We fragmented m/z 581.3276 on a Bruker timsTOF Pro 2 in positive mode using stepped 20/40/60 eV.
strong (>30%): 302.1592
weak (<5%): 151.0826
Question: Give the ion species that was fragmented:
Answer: [2M+Na]+
Question: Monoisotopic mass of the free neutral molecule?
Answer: 279.1695
Question: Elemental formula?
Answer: C13H21N5O2
Question: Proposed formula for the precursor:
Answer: C26H42N10NaO4+
Question: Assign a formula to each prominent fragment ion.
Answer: 302.1592 C13H21N5NaO2+
